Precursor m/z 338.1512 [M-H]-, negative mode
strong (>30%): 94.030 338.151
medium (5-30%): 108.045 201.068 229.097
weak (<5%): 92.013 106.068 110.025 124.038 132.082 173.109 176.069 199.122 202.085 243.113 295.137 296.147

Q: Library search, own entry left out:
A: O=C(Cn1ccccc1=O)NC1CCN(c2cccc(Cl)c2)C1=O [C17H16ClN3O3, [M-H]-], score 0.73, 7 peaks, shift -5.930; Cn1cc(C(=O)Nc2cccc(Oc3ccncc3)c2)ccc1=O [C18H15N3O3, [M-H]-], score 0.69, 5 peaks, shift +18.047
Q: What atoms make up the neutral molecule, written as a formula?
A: C19H21N3O3
Q: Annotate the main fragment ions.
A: 229.097 C13H13N2O2-; 108.045 C6H6NO-; 94.030 C5H4NO-
Q: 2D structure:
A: Cc1ccc(N2CCCC(NC(=O)Cn3ccccc3=O)C2=O)cc1
Q: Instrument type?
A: Bruker timsTOF Pro 2
Q: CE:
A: 20/40/60 eV combined
Q: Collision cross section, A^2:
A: 187.7
